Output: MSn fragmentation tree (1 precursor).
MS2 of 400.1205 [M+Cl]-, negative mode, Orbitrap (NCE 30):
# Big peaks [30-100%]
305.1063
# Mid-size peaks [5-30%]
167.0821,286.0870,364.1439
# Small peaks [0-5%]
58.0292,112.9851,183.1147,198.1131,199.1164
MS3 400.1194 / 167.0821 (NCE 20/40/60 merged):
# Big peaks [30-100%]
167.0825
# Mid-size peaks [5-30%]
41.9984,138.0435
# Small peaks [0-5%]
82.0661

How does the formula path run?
C18H24Cl2N3O3-, minus C10H13Cl2NO gives C8H11N2O2-
Identify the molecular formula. C18H24ClN3O3. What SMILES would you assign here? C(C(=O)NC1(C(=O)NC)CCCC1)C(NC(C)=O)c1ccc(Cl)cc1.
